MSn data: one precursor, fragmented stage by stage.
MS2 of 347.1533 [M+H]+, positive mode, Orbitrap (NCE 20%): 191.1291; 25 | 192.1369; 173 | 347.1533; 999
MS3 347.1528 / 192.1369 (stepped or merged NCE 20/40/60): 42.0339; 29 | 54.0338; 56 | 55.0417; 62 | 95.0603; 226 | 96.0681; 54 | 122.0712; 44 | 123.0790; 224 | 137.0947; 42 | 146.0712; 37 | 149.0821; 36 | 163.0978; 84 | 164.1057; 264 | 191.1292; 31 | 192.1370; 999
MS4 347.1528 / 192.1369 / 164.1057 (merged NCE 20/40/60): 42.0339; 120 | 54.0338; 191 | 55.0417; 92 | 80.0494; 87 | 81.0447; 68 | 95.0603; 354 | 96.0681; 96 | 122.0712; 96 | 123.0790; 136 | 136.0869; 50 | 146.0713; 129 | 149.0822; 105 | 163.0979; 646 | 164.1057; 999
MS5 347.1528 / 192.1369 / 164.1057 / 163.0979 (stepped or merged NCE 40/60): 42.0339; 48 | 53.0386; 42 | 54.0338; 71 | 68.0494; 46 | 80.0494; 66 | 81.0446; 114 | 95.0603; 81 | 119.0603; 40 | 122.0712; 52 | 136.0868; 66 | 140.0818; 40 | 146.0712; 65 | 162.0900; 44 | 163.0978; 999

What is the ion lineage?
C17H23N4O2S+, minus C7H7O2S gives C10H16N4+, minus C2H4 gives C8H12N4+, minus H gives C8H11N4+
Molecular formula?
C17H22N4O2S
Enter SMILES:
Cc1ccc(S(=O)(=O)Nc2c(C)nc(N3CCCC3)nc2C)cc1
